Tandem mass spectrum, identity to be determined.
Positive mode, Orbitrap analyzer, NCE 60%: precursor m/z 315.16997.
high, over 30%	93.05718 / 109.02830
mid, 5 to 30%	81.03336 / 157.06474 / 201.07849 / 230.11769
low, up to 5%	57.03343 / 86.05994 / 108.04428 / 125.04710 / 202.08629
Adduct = [M+H]+
Neutral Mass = 314.1630
Precursor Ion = C18H23N2O3+
Fragments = 230.11769 C14H16NO2+, 201.07849 C12H11NO2+, 157.06474 C11H9O+, 109.02830 C6H5O2+, 93.05718 C6H7N+, 81.03336 C5H5O+, 57.03343 C3H5O+
Formula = C18H22N2O3
Rdbe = 9
Smiles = CCOc1ccc(Oc2ccc(NC(=O)C(C)CN)cc2)cc1
